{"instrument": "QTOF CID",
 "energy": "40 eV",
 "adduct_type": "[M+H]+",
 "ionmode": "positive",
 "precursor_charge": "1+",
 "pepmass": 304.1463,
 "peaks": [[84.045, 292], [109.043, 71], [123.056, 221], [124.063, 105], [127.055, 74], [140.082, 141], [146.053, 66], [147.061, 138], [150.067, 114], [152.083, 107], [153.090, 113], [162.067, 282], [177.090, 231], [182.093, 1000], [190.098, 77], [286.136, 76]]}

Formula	C16H18FN3O2
Diagnostic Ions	109.043 = fluorobenzyl
Smiles	COc1cc(C)nc(N2CC(O)CC2c2ccc(F)cc2)n1
Name	5-(4-fluorophenyl)-1-(4-methoxy-6-methylpyrimidin-2-yl)pyrrolidin-3-ol
